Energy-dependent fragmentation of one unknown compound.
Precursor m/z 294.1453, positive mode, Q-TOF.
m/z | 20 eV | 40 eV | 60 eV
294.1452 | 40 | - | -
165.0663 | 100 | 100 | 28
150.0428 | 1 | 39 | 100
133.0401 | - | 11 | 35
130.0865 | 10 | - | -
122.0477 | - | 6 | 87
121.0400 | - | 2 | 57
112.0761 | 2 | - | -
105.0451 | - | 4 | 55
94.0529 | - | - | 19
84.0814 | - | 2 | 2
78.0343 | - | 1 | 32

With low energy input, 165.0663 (C8H9N2O2+) is the prominent product ion; with high energy input, 150.0428 (C7H6N2O2+) is.
adduct: [M+H]+
fragments: 165.0663 C8H9N2O2+; 150.0428 C7H6N2O2+; 133.0401 C7H5N2O+; 130.0865 C6H12NO2+; 122.0477 C6H6N2O+; 121.0400 C6H5N2O+; 105.0451 C6H5N2+; 94.0529 C5H6N2+
formula: C14H19N3O4
smiles: c1cc(NC(=O)N2CCC(C)(C(=O)O)C2)c(C)nc1OC
